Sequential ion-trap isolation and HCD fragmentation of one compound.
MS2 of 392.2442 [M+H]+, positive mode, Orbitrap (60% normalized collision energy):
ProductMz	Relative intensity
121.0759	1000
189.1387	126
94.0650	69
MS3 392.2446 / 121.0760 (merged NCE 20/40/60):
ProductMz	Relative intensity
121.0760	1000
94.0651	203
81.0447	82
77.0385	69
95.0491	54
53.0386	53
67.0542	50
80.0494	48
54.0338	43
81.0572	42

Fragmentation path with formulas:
C23H30N5O+, minus C16H21N3O gives C7H9N2+
Formula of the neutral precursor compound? C23H29N5O
Tentative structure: CC(C)(C#N)c1ccc(NC(=O)NC2CCCc3cn(C4CCCC4)nc32)cc1
